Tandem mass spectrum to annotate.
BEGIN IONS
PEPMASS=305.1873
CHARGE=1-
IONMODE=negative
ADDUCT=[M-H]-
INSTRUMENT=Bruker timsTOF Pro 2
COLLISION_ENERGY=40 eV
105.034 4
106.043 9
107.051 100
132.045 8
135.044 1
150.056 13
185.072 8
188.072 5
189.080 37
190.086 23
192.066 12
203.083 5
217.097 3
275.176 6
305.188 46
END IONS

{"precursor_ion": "C17H25N2O3-", "fragments": "190.086 C11H12NO2-; 189.080 C11H11NO2-; 107.051 C7H7O-", "formula": "C17H26N2O3", "rdbe": "6", "groups": "amide; phenol; tertiary amine; benzene ring; morpholine", "name": "2-hydroxy-5-methyl-N-{[4-(2-methylpropyl)morpholin-2-yl]methyl}benzamide", "smiles": "Cc1ccc(O)c(C(=O)NCC2CN(CC(C)C)CCO2)c1"}
